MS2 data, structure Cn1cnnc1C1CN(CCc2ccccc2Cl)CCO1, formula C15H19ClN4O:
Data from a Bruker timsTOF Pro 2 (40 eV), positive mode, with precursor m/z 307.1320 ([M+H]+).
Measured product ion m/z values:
m/e:
139.031; 103.055; 224.084; 210.069; 84.056; 110.071; 140.083; 194.074; 77.039
rel_int:
999; 322; 121; 85; 80; 79; 50; 36; 26
ion:
C8H8Cl+; C8H7+; C12H15ClNO+; C11H13ClNO+; C3H6N3+; C5H8N3+; C6H10N3O+; C11H13ClN+; C6H5+
